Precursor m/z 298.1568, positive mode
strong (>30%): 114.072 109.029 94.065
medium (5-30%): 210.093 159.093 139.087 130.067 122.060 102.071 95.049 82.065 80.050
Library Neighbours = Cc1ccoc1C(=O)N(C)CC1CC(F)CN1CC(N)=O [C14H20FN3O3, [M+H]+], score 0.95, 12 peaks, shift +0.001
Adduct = [M+H]+
Formula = C14H20FN3O3
Smiles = N1(CC(N)=O)CC(F)CC1CN(C)C(=O)c1ccc(C)o1
Instrument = Bruker timsTOF Pro 2
Collision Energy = 40 eV
Ccs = 165.7
